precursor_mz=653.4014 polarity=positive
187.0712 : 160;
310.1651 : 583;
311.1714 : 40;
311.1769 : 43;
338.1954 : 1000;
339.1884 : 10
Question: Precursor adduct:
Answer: [2M+Na]+
Question: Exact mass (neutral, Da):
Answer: 315.2059
Question: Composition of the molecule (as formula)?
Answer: C17H25N5O
Question: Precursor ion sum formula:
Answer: C34H50N10NaO2+
Question: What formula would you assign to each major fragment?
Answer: 338.1954 C17H25N5NaO+
Question: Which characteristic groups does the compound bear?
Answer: tertiary amine, pyrrolidine, pyrazole
Question: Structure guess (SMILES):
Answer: CCc1nnc(C23CCC2CCN3Cc2ccn(C(C)C)n2)o1
Question: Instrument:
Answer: Bruker timsTOF Pro 2
Question: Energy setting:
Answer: 60 eV
Question: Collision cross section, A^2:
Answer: 240.9
